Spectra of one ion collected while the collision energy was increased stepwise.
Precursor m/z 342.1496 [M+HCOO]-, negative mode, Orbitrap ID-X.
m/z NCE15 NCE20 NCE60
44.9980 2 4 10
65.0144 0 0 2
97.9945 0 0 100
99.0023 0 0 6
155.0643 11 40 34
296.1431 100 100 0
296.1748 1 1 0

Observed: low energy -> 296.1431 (C14H22N3O2S-) base peak; high energy -> 97.9945 (C3H2N2S-) base peak.
Question: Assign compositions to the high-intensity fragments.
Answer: 296.1431 C14H22N3O2S-, 155.0643 C7H11N2S-, 97.9945 C3H2N2S-
Question: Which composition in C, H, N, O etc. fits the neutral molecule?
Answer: C14H23N3O2S
Question: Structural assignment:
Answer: CC(C)(C)c1cnc(NC(=O)NC2CC(O)C2(C)C)s1
